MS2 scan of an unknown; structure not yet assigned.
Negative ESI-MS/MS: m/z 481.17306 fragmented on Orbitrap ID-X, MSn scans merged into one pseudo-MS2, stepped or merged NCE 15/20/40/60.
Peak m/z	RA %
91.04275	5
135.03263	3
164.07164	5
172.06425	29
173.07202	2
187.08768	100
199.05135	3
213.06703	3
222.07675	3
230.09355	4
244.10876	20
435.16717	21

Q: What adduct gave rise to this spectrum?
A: [M+HCOO]-
Q: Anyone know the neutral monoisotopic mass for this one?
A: 436.1747
Q: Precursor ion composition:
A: C24H25N4O7-
Q: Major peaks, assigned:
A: 435.16717 C23H23N4O5-, 244.10876 C13H14N3O2-, 230.09355 C12H12N3O2-, 187.08768 C11H11N2O-, 172.06425 C10H8N2O-, 164.07164 C9H10NO2-, 91.04275 C6H5N-
Q: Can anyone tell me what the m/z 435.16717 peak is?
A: C23H23N4O5-
Q: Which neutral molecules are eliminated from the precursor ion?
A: CH2O2 (formic acid from the adduct) to 435.16717
Q: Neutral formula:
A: C23H24N4O5
Q: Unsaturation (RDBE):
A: 14
Q: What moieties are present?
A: ester; amide; benzene ring
Q: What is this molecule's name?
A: ETHYL 3-(2-{3-[2-(METHYLCARBAMOYL)ETHYL]-2-OXO-1,2-DIHYDROQUINOXALIN-1-YL}ACETAMIDO)BENZOATE
Q: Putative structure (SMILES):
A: CCOC(=O)c1cccc(NC(=O)Cn2c(=O)c(CCC(=O)NC)nc3ccccc32)c1
